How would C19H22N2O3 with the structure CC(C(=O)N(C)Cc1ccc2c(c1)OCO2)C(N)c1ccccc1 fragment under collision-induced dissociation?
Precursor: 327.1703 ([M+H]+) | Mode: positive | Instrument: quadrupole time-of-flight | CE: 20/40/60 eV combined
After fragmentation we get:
77.039	7 [C6H5+]
79.055	3 [C6H7+]
105.034	3 [C7H5O+]
106.066	6 [C7H8N+]
135.045	100 [C8H7O2+]
164.071	9 [C9H10NO2+]
Ion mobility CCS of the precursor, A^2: 175.6
